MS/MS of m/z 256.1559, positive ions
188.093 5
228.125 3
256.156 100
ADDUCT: [M+H]+
NEUTRAL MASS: 255.1484
CANDIDATE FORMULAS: C14H17N5 (+0.9 ppm), C10H22FNO5 (+1.7 ppm), C11H18FN5O (-3.6 ppm)
FORMULA: C14H17N5
NEUTRAL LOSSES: C2H4 (ethylene) to 228.125
SMILES: Cc1nn(C)c2nc(NCC3CCC3)c(C#N)cc12
INSTRUMENT: Orbitrap ID-X
COLLISION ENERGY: 20% (normalized)
